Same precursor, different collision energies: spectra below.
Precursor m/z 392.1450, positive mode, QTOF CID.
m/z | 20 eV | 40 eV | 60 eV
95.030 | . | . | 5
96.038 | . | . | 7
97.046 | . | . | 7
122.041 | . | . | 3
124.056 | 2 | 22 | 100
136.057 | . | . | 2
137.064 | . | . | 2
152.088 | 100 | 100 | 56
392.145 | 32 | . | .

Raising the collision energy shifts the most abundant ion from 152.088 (C9H11FN+) to 124.056 (C7H7FN+).
Which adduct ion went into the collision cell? [M+H]+. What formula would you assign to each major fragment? 152.088 C9H11FN+; 124.056 C7H7FN+. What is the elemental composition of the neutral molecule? C19H22FN3O3S. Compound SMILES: CCN(CC(=O)N1c2ccc(S(N)(=O)=O)cc2CC1C)c1ccc(F)cc1.
